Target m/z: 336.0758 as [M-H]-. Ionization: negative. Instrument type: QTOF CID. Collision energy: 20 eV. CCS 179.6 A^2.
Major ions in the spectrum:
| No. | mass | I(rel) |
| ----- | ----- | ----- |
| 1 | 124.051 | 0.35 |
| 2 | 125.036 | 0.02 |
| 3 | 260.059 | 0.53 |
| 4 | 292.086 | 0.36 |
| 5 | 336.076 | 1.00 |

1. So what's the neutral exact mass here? 337.0829
2. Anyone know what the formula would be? C15H16ClN3O4
3. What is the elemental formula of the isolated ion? C15H15ClN3O4-
4. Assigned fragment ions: 292.086 C14H15ClN3O2-, 260.059 C13H11ClN3O-, 124.051 C5H6N3O-
5. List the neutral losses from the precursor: CO2 (carbon dioxide) to 292.086
6. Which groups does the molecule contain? carboxylic acid, amide, methoxy, benzene ring, pyrazole, aryl chloride
7. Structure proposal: COC(CNC(=O)c1n[nH]c(C)c1C(=O)O)c1cccc(Cl)c1
8. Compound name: 3-{[2-(3-chlorophenyl)-2-methoxyethyl]carbamoyl}-5-methyl-1H-pyrazole-4-carboxylic acid
